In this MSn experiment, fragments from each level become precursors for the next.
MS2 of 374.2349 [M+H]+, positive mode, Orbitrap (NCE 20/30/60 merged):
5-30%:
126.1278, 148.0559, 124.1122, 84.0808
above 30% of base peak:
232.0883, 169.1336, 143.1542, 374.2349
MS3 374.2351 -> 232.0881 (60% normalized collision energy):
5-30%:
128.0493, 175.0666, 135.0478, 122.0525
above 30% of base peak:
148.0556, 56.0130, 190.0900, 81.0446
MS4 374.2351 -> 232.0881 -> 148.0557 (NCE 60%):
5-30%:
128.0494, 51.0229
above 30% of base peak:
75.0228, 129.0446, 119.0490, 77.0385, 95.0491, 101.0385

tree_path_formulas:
C20H29FN5O+ -(C8H18N2)-> C12H11FN3O+
Which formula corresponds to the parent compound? C20H28FN5O. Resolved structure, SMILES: CCCN1CCC(CNC(=O)NCc2ccc(-n3ccnc3C)c(F)c2)C1.
